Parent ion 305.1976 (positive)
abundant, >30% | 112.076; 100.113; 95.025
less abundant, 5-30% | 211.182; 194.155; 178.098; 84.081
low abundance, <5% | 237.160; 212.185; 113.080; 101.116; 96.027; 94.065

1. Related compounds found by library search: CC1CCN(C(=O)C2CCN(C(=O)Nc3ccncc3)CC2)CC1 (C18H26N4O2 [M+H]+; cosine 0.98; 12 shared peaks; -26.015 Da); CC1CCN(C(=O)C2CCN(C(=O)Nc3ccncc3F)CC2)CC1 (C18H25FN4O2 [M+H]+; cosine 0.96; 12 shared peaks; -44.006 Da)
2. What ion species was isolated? [M+H]+
3. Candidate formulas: C16H24N4O2 (+1.3 ppm), C13H25FN4O3 (-2.5 ppm), C11H25ClN8 (+4.1 ppm), C11H24F4N4O (+5.6 ppm), C14H23F3N4 (+9.3 ppm); 12 CHNOPSFCl formulas within 10 ppm
4. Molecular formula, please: C16H24N4O2
5. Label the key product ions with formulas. 112.076 C6H10NO+; 100.113 C6H14N+; 95.025 C4H3N2O+
6. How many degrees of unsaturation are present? 7
7. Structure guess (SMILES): CC1CCN(C(=O)C2CCN(C(=O)c3cn[nH]c3)CC2)CC1
8. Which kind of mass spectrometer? Bruker timsTOF Pro 2
9. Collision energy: 40 eV
10. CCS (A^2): 174.1
